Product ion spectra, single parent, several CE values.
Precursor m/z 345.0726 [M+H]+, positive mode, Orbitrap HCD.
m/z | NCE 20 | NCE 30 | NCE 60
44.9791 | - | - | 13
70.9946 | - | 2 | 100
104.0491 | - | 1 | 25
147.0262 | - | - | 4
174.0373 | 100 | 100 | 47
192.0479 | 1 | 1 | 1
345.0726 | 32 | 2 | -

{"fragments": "174.0373 C10H8NS+", "formula": "C17H16N2O2S2", "smiles": "Cc1ccc(S(=O)(=O)NCc2csc(-c3ccccc3)n2)cc1"}
